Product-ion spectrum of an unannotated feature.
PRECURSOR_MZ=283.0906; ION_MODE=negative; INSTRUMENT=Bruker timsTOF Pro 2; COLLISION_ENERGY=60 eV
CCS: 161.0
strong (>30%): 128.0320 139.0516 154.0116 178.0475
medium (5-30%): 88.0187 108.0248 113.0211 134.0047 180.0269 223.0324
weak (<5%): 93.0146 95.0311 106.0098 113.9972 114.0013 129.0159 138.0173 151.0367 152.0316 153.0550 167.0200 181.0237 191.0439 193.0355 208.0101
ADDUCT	[M-H]-
FORMULA	C13H14F2N2O3
NAME	methyl 2-[(3,4-difluorophenyl)carbamoyl]pyrrolidine-1-carboxylate
SMILES	COC(=O)N1CCCC1C(=O)Nc1ccc(F)c(F)c1
